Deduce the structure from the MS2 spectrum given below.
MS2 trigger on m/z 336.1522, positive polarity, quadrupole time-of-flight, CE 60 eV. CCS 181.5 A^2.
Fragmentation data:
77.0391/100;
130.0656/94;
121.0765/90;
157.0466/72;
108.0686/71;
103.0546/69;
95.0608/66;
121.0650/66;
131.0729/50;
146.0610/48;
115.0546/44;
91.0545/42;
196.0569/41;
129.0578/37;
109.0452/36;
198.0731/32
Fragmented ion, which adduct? [M+H]+
Neutral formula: C17H19F2N3O2
Enter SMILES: Cc1ccc(CN2CCOC(c3cccc(OC(F)F)c3)C2)nn1
